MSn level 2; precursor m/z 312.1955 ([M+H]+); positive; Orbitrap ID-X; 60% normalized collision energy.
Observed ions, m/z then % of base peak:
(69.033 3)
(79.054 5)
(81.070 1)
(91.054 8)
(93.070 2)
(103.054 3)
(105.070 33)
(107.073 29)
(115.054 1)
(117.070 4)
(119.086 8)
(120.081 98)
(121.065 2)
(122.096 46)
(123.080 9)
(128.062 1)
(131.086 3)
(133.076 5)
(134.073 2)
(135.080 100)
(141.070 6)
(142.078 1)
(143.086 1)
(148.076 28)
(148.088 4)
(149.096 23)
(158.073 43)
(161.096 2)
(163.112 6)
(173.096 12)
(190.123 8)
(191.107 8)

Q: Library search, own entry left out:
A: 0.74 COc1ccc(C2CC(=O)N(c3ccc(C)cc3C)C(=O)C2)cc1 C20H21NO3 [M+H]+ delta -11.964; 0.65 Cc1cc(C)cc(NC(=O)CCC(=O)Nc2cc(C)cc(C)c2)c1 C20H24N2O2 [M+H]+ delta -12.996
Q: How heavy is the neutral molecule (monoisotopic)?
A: 311.1885
Q: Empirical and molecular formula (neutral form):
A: C20H25NO2
Q: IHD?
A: 9
Q: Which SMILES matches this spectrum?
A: COc1ccc(CCCC(=O)Nc2cc(C)ccc2C)cc1C
